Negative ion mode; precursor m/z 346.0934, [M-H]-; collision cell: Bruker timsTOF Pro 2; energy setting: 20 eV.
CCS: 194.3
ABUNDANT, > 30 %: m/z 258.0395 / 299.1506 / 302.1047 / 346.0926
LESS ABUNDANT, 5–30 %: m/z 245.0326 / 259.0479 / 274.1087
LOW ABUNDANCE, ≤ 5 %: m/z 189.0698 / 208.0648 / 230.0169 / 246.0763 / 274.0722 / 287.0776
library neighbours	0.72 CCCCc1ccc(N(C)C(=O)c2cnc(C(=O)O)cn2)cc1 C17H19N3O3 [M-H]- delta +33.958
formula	C17H17NO7
smiles	COc1cc(C(=O)NCc2cc(C(=O)O)c(C)o2)cc2c1OCCO2
